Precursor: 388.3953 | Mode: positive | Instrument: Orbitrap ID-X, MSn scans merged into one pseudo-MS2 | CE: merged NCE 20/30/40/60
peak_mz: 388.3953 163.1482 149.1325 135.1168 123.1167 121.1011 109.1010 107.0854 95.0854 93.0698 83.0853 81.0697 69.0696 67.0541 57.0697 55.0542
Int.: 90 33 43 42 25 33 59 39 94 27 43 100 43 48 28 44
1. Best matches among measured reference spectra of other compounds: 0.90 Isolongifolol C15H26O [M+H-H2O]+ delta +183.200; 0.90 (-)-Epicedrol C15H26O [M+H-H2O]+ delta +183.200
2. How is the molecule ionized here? [M+H]+
3. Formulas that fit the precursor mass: C24H50FNO (+1.0 ppm), C27H49N (+3.9 ppm)
4. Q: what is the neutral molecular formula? C27H49N
5. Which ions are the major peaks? 149.1325 C11H17+; 109.1010 C8H13+; 95.0854 C7H11+; 83.0853 C6H11+; 81.0697 C6H9+; 69.0696 C5H9+; 67.0541 C5H7+; 55.0542 C4H7+
6. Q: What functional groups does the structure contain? primary amine, steroid-type tetracycle
7. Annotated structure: CC(C)CCCC(C)C1CCC2C3CCC4CC(N)CCC4(C)C3CCC12C
